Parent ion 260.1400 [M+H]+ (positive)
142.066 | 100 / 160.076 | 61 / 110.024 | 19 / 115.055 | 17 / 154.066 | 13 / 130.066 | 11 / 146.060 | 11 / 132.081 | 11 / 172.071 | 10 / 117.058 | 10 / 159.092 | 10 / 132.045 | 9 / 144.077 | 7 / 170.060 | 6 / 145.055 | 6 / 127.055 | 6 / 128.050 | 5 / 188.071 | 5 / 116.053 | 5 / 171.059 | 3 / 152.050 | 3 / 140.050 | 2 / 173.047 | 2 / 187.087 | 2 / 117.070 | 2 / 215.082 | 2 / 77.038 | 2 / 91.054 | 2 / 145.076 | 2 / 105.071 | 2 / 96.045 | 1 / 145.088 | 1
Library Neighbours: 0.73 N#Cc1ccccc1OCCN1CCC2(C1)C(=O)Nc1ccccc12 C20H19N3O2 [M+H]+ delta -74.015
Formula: C14H17N3O2
Smiles: c1(CNCC)cccc(NC(=O)c2ncoc2C)c1
Instrument: Bruker timsTOF Pro 2
Collision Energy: 40 eV
Ccs: 167.2
